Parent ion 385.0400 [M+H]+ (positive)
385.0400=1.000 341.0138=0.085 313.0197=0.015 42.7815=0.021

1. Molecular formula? C15H17IN2O2
2. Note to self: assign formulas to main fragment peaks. 341.0138 C13H14IN2O+
3. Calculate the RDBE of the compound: 8
4. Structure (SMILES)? O=C1C(N2CCOCC2)=CCCN1c1ccc(I)cc1
5. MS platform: Orbitrap ID-X
6. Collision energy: NCE 20%
